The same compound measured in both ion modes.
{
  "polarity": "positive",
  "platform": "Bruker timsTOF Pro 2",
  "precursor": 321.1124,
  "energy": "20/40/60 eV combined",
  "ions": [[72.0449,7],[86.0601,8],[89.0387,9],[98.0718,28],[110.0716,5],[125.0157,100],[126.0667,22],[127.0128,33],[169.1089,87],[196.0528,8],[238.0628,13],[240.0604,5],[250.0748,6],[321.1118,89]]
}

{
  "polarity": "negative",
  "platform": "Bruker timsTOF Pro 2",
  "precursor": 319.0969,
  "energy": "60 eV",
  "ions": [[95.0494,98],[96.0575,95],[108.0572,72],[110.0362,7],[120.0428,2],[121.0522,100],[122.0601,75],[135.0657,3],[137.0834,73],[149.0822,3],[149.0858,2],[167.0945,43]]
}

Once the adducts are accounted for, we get 320.1051 from 321.1124 as [M+H]+, 320.1042 from 319.0969 as [M-H]-.
FORMULA	C15H17ClN4O2
FRAGMENTS	from the [M-H]- precursor, 167.0945 C7H11N4O-, 137.0834 C6H9N4-, 121.0522 C5H5N4-, 108.0572 C5H6N3-, 96.0575 C4H6N3-
SMILES	c1(C2CN(C(=O)Cc3ccccc3Cl)CCO2)nc(C)n[nH]1
